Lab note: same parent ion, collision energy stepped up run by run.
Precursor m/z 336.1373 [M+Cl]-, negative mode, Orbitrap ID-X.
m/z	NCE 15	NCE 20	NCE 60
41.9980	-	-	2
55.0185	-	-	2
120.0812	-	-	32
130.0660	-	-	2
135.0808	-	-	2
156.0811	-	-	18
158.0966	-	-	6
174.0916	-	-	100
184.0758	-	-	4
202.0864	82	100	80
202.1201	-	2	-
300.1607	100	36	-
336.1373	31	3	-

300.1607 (C18H22NO3-) dominates at low energy and 174.0916 (C11H12NO-) at high energy.
Fragments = 300.1607 C18H22NO3-; 202.0864 C12H12NO2-; 174.0916 C11H12NO-; 156.0811 C11H10N-; 120.0812 C8H10N-
Formula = C18H23NO3
Smiles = C1CCCC2(C1)OC(=O)CC2C(=O)Nc1cc(C)ccc1C
